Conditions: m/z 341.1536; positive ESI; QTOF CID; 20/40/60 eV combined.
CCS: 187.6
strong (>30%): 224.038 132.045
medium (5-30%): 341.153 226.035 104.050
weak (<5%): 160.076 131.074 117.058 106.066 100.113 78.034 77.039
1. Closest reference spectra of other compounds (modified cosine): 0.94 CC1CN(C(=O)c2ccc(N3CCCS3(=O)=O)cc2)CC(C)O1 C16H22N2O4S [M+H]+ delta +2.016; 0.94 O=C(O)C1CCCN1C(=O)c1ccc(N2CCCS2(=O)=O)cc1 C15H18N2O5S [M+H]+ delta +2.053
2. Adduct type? [M+H]+
3. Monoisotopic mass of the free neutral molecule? 340.1457
4. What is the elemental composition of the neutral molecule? C16H24N2O4S
5. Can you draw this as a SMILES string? CC(C)CC(CO)NC(=O)c1ccc(N2CCCS2(=O)=O)cc1
